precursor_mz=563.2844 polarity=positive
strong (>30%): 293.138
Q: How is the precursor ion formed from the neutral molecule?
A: [2M+Na]+
Q: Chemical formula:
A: C15H18N4O
Q: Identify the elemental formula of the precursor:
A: C30H36N8NaO2+
Q: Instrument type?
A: Bruker timsTOF Pro 2
Q: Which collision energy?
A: 40 eV
Q: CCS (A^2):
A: 251.7
